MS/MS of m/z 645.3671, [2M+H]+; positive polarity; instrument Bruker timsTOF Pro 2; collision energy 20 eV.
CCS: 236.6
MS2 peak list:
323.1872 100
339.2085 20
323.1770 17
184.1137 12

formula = C19H22N4O
rdbe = 11
smiles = [nH]1c(C2CCCCN2C(=O)c2cc(CC)n[nH]2)cc2ccccc12
